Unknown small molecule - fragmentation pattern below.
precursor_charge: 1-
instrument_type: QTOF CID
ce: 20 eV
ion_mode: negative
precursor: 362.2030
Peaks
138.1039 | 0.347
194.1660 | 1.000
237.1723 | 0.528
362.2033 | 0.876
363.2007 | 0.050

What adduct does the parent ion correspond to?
[M-H]-
Candidate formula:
C18H29N5OS
What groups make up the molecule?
urea, pyrazole, thiazole
Annotated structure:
CC(CNC(=O)Nc1cc(C(C)(C)C)nn1C(C)(C)C)c1nccs1
